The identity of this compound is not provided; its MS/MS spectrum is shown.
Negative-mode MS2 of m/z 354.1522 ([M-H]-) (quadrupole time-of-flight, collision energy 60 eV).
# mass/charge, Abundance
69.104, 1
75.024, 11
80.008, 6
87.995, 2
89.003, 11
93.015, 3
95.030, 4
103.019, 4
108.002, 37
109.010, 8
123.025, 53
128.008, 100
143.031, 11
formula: C18H23F2NO4
groups: amide, methoxy, benzene ring, aryl fluoride
smiles: CCOC1CC(NC(=O)c2c(F)ccc(OC)c2F)C12CCOCC2
